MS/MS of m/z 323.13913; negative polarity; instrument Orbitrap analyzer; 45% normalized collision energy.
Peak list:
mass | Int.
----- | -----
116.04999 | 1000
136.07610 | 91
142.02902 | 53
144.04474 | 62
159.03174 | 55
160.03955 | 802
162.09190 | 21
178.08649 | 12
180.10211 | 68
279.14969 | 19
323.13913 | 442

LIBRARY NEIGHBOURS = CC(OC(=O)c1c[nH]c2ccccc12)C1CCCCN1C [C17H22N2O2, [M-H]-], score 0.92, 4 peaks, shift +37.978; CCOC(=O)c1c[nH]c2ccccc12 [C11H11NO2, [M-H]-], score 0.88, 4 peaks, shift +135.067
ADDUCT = [M-H]-
CANDIDATE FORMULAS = C12H17FN8O2 (+1.7 ppm), C19H23ClF2 (+2.4 ppm), C19H20N2O3 (-3.0 ppm), C9H21ClF4N6 (+3.6 ppm), C11H22ClFN6O2 (-3.9 ppm); 21 CHNOPSFCl formulas within 5 ppm
FORMULA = C19H20N2O3
CLASS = Organoheterocyclic compounds > Indoles and derivatives > Indolecarboxylic acids and derivatives
SMILES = O=C(OC1CC2CC3CC(C1)N2CC3=O)c1c[nH]c2ccccc12
NAME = dolasetron
